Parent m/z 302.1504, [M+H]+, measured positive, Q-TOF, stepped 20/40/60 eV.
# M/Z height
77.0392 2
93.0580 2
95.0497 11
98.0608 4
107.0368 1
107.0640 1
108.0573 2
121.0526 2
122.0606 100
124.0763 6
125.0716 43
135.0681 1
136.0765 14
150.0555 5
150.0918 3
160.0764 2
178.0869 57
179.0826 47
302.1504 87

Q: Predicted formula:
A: C16H19N3O3
Q: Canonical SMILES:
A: O(C)c1ccc(NC(=O)CCn2cnc(C)c(C)c2=O)cc1
